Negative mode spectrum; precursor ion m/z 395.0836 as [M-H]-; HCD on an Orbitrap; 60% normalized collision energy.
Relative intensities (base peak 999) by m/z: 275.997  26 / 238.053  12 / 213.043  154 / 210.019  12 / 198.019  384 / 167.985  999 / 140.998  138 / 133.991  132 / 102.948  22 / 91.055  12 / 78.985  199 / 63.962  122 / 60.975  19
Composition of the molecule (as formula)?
C18H21ClN2O4S
SMILES:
COc1ccc(NC(=O)CN(CCc2ccccc2)S(C)(=O)=O)cc1Cl
State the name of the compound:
N-(3-chloro-4-methoxyphenyl)-2-[(methylsulfonyl)(2-phenylethyl)amino]acetamide
